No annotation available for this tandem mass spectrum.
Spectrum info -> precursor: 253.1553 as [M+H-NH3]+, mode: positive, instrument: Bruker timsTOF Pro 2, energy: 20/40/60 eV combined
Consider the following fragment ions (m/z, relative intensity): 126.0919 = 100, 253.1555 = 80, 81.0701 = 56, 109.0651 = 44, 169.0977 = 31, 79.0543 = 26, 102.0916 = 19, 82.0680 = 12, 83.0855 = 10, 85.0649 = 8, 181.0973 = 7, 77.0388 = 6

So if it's [M+H-NH3]+, the molecule itself is 253.1553 + 16.0193 = 269.1746 Da.
Filtering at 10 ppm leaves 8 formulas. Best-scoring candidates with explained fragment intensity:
C13H23N3O3 +2.3 ppm, 96%
C8H24ClN7O +5.5 ppm, 24%
C7H24N7O2P +6.2 ppm, 73%
C11H20FN7 -6.9 ppm, 31%
C13H23F4N -7.8 ppm, 21%
Record: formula C13H23N3O3; mass accuracy +2.3 ppm; RDBE 4; chosen by fragment support.
Annotated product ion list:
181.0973 C9H13N2O2+, loss of C4H8O
169.0977 C8H13N2O2+, loss of C5H8O
126.0919 C7H12NO+, loss of C6H9NO2
109.0651 C7H9O+, loss of C6H12N2O2
102.0916 C5H12NO+, loss of C8H9NO2
85.0649 C5H9O+, loss of C8H12N2O2
83.0855 C6H11+, loss of C7H10N2O3
81.0701 C6H9+, loss of C7H12N2O3
79.0543 C6H7+, loss of C7H14N2O3
Fragmentation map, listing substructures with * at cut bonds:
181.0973 *CNC(=O)NC1CCCCC1C(*)=O
169.0977 *C(=O)NC1CCCCC1C(N)=O
126.0919 *C1CCCCC1C(N)=O
109.0651 *C(=O)C1CCCCC1*
What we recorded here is 2-({[(oxolan-2-yl)methyl]carbamoyl}amino)cyclohexane-1-carboxamide, with formula C13H23N3O3 and SMILES C1(C(N)=O)CCCCC1NC(=O)NCC1CCCO1.
